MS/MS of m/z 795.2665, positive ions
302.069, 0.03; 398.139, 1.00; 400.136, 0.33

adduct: [2M+H]+
formula: C20H20ClN5O2
instrument: Bruker timsTOF Pro 2
collision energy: 20 eV
ccs: 274.9
